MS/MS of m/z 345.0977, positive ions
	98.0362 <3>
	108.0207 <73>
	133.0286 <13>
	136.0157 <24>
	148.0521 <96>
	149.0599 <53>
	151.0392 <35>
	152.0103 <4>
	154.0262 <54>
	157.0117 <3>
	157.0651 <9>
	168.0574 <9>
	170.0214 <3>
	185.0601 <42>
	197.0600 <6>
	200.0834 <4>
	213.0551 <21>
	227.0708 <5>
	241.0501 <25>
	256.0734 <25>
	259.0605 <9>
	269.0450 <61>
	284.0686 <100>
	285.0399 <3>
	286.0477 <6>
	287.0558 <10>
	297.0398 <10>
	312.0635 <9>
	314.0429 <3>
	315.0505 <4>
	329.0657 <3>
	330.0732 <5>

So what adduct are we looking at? [M+H]+. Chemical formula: C18H16O7. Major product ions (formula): 297.0398 C16H9O6+; 287.0558 C15H11O6+; 284.0686 C16H12O5+; 269.0450 C15H9O5+; 256.0734 C15H12O4+; 149.0599 C9H9O2+; 148.0521 C9H8O2+; 108.0207 C6H4O2+. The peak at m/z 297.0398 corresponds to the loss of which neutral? C2H8O. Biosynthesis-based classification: Shikimates and Phenylpropanoids / Flavonoids. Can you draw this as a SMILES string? COc1ccc(-c2cc(=O)c3c(O)c(OC)c(OC)cc3o2)cc1O. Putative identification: Eupatorin. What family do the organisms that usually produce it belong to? Asteraceae. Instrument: Orbitrap ID-X. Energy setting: NCE 60%.
